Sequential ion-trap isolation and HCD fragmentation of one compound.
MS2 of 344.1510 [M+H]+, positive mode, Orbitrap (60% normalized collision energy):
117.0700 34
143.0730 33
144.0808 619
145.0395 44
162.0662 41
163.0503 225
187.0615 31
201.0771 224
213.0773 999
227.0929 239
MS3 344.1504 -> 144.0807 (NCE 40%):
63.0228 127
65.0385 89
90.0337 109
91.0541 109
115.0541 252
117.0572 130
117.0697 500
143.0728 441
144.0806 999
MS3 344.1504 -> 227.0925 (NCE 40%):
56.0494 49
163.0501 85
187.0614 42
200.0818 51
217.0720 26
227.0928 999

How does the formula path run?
C20H18N5O+ -(C10H8N4O)-> C10H10N+
C20H18N5O+ -(C8H7N)-> C12H11N4O+
What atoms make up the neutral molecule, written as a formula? C20H17N5O. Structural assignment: c1coc(-c2ccnc3nc(CCCc4c[nH]c5ccccc45)nn23)c1.
